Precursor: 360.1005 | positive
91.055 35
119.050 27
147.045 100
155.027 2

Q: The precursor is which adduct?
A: [M+H]+
Q: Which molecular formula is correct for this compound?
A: C19H18ClNO4
Q: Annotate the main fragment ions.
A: 147.045 C9H7O2+; 119.050 C8H7O+; 91.055 C7H7+
Q: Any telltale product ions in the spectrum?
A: 91.055 = benzyl/tropylium
Q: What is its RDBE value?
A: 11
Q: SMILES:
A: COC(=O)CC(NC(=O)c1ccc2c(c1)CCO2)c1ccccc1Cl
Q: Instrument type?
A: Bruker timsTOF Pro 2
Q: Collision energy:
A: 60 eV
Q: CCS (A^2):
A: 183.9
